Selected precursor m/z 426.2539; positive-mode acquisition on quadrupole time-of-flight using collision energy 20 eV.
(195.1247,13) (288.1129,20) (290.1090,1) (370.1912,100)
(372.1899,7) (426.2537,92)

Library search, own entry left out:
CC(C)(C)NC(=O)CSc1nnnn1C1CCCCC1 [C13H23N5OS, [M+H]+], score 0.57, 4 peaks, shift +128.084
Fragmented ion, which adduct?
[M+H]+
Exact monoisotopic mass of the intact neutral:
425.2461
Candidate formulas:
C20H35N5O3S (+1.3 ppm), C17H36FN5O4S (-1.4 ppm), C27H36ClNO (-4.5 ppm); 59 CHNOPSFCl formulas within 10 ppm
Identify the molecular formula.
C20H35N5O3S
Annotated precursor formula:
C20H36N5O3S+
Determine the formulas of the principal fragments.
370.1912 C16H28N5O3S+, 195.1247 C9H15N4O+
Report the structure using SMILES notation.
C1CN(S(=O)(=O)N(C)C2CCCCC2)CCN1C(=O)c1cc(C)n(C(C)(C)C)n1
